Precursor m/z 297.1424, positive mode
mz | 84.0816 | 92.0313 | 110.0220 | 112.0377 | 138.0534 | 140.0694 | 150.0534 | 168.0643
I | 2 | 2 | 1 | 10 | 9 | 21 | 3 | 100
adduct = [M+H]+
neutral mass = 296.1348
formula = C12H19F3N2O3
fragments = 168.0643 C8H10NO3+; 150.0534 C6H7F3N+; 140.0694 C5H9F3N+; 138.0534 C5H7F3N+; 112.0377 C3H5F3N+
groups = amide; alcohol; tertiary amine; morpholine; pyrrolidine; trifluoromethyl
smiles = CC1(O)CCN(C(=O)C2COCCN2CC(F)(F)F)C1
name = 3-methyl-1-[4-(2,2,2-trifluoroethyl)morpholine-3-carbonyl]pyrrolidin-3-ol
instrument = Bruker timsTOF Pro 2
collision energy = 40 eV
ccs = 159.1
